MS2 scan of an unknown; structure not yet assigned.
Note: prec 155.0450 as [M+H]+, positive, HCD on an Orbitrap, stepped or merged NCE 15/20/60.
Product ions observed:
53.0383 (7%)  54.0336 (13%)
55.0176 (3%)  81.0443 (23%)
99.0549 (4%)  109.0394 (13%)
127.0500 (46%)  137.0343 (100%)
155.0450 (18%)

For [M+H]+ the neutral molecule weighs 155.0450 - 1.0073 = 154.0377.
A 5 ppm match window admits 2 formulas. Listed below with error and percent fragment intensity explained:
C4H8F2N2S +0.6 ppm, 9%
C6H6N2O3 -0.8 ppm, 100%
The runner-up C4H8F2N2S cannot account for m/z 137.0343, which C6H6N2O3 explains as C6H5N2O2+.
Formula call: C6H6N2O3 | -0.8 ppm | RDBE 5
Fragment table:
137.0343 C6H5N2O2+, loss of water (H2O)
127.0500 C5H7N2O2+, loss of carbon monoxide (CO)
109.0394 C5H5N2O+, loss of formic acid (or H2O + CO) (CH2O2)
81.0443 C4H5N2+, loss of C2H2O3
These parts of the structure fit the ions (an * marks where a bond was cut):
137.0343 *C(=O)Cc1ccn[nH]c1=O
109.0394 *Cc1ccn[nH]c1=O
We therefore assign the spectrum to O=C(O)Cc1ccn[nH]c1=O, a compound of formula C6H6N2O3.
